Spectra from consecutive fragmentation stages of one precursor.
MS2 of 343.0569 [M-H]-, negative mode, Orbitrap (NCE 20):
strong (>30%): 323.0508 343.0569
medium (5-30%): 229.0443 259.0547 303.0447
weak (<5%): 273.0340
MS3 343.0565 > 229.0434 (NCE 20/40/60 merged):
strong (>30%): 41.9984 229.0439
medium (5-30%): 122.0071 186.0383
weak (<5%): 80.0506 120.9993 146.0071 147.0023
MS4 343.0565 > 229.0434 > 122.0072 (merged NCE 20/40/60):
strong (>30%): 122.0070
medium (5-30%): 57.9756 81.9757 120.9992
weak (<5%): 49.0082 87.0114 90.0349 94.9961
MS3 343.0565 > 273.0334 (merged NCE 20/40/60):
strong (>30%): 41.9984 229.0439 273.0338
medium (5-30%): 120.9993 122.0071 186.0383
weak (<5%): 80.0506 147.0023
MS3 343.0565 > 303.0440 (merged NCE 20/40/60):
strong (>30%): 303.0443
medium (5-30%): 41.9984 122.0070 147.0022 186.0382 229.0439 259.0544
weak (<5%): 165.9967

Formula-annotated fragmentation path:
C14H13F2N2O4S- -(CH4F2O)-> C13H9N2O3S-
C14H13F2N2O4S- -(F2H2)-> C14H11N2O4S-
FORMULA: C14H14F2N2O4S
SMILES: c1(C(=O)NC2CCOCCC2(F)F)cc2sc(C(=O)O)cc2[nH]1
